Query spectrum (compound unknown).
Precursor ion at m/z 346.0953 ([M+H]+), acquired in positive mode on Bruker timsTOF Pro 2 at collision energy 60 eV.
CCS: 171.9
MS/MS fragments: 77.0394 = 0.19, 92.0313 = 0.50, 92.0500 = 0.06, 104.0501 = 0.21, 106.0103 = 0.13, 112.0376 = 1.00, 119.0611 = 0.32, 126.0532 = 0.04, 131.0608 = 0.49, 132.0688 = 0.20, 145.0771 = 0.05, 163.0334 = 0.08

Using [M+H]+, the arithmetic 346.0953 - 1.0073 gives 345.0880 Da for M.
Of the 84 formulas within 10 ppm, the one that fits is C13H14F3N5OS (+2.6 ppm, RDBE 8).
Interpretation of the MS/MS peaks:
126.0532 C4H7F3N+, loss of C9H8N4OS
112.0376 C3H5F3N+, loss of C10H10N4OS
106.0103 C3H2F2NO+, loss of C10H13FN4S
92.0313 C3H4F2N+, loss of C10H11FN4OS
Everything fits CC(SCc1nnnn1-c1ccccc1)C(=O)NCC(F)(F)F, a C13H14F3N5OS molecule.
